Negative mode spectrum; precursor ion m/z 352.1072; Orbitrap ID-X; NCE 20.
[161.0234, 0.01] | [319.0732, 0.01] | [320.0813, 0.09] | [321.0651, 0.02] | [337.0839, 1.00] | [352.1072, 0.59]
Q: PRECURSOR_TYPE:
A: [M-H]-
Q: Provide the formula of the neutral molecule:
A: C14H19N5O4S
Q: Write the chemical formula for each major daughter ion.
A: 337.0839 C13H15N5O4S-, 320.0813 C13H14N5O3S-
Q: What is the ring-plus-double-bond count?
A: 8
Q: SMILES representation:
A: COc1cc(C(C)C)c(Oc2cnc(N)nc2N)cc1S(N)(=O)=O
Q: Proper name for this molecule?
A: Gefapixant
